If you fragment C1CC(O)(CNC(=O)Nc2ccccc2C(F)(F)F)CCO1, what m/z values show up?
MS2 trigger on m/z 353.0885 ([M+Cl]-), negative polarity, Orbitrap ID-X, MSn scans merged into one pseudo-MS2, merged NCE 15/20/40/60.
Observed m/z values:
TALL [above 30% of base peak]	41.9983 [CNO-], 156.0659 [C7H10NO3-], 160.0377 [C7H5F3N-], 317.1107 [C14H16F3N2O3-]
MEDIUM [5-30%]	120.0255 [C7H3FN-], 353.0876
SHORT [below 5%]	100.0193 [C7H2N-], 140.0317 [C7H4F2N-]
